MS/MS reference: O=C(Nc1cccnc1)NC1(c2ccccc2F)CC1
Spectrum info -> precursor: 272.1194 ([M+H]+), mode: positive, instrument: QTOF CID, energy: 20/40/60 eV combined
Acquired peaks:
78.035	5
95.061	25
115.055	2
121.041	100
135.061	5
152.088	11
272.120	39
